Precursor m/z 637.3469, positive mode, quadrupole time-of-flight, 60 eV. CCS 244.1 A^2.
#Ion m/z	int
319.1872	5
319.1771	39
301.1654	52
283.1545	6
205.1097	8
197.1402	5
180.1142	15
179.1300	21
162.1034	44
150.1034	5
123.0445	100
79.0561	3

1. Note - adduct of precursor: [2M+H]+
2. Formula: C16H22N4O3
3. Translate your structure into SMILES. CCc1occc1C(=O)NCC1CC(c2nncn2C)CC1O
